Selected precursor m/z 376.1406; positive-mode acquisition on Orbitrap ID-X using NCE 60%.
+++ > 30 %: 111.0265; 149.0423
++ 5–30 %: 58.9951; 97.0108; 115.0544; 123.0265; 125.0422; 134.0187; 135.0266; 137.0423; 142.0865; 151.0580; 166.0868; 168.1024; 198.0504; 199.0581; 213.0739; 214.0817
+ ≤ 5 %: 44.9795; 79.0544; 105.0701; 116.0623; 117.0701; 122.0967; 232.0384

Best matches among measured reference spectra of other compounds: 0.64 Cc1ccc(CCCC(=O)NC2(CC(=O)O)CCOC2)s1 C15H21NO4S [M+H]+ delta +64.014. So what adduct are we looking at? [M+H]+. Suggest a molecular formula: C20H25NO2S2. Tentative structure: s1ccc(C)c1C(=CCCN1CCCC(C(=O)O)C1)c1sccc1C. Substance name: tiagabine.
